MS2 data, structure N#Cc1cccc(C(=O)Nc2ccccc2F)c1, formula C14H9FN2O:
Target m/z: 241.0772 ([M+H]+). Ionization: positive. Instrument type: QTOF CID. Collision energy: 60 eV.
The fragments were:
74.0151 [9] C6H2+; 75.0228 [31] C6H3+; 76.0180 [12];
102.0339 [100] C7H4N+; 130.0291 [3] C8H4NO+; 130.0404 [7]
